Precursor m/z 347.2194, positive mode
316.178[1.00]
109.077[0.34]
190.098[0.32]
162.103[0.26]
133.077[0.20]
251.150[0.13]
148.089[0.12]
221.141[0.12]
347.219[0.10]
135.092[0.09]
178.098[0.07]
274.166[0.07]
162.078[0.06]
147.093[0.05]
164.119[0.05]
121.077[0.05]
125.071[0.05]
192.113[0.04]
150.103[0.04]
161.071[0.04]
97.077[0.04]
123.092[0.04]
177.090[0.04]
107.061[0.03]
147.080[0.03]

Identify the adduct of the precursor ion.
[M+H]+
Q: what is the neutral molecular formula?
C17H26N6O2
Which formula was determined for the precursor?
C17H27N6O2+
Peak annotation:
316.178 C16H22N5O2+; 251.150 C12H19N4O2+; 221.141 C11H17N4O+; 190.098 C10H12N3O+; 162.103 C9H12N3+; 148.089 C8H10N3+; 133.077 C8H9N2+; 109.077 C6H9N2+
NEUTRAL_LOSSES:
CH5N (methylamine) to 316.178
Groups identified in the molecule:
lactam; secondary amine; pyrazole
In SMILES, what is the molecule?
Cc1c(C2C(NCc3noc(C(C)(C)C)n3)CC(=O)N2C)cnn1C
MS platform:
Bruker timsTOF Pro 2
CE:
stepped 20/40/60 eV
Collision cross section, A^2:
188.8
